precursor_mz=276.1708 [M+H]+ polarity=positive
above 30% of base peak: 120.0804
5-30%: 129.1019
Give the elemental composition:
C15H21N3O2
Inferred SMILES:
CC(=O)N1CCN(C(=O)C(N)Cc2ccccc2)CC1
MS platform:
Orbitrap ID-X
Energy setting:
NCE 30%
